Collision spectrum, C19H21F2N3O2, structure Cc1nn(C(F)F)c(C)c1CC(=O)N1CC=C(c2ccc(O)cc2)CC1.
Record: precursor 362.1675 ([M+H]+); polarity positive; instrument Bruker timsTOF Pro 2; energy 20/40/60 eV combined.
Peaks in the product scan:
(98.041 3)
(109.076 27)
(131.086 4)
(137.071 3)
(139.067 4)
(141.070 4)
(144.057 7)
(159.075 75)
(167.062 5)
(186.093 3)
(187.069 41)
(196.088 6)
(216.095 7)
(322.155 3)
(342.162 64)
(362.168 100)
